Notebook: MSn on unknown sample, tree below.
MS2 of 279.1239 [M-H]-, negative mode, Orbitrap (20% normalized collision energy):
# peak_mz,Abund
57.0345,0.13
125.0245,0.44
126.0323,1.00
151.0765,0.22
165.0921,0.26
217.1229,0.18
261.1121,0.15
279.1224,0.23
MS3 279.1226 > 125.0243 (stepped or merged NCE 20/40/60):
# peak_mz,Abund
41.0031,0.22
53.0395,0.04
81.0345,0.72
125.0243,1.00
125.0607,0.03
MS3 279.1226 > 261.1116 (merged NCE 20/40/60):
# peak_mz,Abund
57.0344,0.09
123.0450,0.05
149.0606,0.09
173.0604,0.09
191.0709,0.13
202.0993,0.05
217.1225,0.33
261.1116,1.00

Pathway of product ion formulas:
C15H19O5- -(H2O)-> C15H17O4-
What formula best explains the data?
C15H20O5
Compound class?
Terpene lactones
SMILES:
CC1=C2CC3OC3(C)CCC3OC3(C)CC2(O)OC1=O
